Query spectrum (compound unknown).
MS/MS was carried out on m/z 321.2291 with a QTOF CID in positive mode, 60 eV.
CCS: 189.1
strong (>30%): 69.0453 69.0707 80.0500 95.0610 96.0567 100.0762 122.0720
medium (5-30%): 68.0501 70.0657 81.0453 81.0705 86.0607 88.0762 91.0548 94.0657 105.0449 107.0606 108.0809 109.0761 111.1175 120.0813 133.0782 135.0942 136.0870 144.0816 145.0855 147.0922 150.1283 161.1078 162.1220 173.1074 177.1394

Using [M+H]+, the arithmetic 321.2291 - 1.0073 gives 320.2218 Da for M.
Candidates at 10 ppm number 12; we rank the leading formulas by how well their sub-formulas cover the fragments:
C17H28N4O2 +1.9 ppm, 95%
C10H25FN10O +6.7 ppm, 80%
C15H33N2O3P -3.3 ppm, 64%
C17H28N4O2 is favoured by the fragmentation data (+1.9 ppm; RDBE 6).
Subformula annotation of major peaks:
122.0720 C6H8N3+, loss of C11H21NO2
100.0762 C5H10NO+, loss of C12H19N3O; methylene-morpholinium
96.0567 C4H6N3+, loss of C13H23NO2
80.0500 C5H6N+, loss of C12H23N3O2
69.0707 C5H9+, loss of C12H20N4O2
Fragment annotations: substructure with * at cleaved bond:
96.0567 *Cn1cc(N*)cn1
Taken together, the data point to CC1CCC(Nc2cnn(CC(=O)N3CCOCC3)c2)C(C)C1 (C17H28N4O2).
